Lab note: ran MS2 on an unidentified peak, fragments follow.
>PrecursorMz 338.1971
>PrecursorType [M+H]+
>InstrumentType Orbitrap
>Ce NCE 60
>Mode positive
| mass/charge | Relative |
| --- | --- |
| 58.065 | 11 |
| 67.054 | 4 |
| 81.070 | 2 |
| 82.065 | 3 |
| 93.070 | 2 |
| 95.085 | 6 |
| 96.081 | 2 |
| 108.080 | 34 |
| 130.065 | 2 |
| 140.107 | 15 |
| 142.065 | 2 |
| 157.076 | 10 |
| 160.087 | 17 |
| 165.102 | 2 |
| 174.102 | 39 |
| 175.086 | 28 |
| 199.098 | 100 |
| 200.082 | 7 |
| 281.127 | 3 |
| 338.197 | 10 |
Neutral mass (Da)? 337.1903. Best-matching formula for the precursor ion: C19H24N5O+. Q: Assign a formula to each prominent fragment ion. 174.102 C10H12N3+, 160.087 C9H10N3+, 157.076 C10H9N2+. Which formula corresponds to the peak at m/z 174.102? C10H12N3+. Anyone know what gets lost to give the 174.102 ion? C9H12N2O. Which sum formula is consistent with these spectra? C19H23N5O. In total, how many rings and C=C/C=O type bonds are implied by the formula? 11. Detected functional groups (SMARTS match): aniline nitrogen, benzene ring, pyrimidine. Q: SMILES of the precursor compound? Cc1nc(Nc2nc(=O)cc(CCC(C)C)[nH]2)nc2c(C)cccc12.
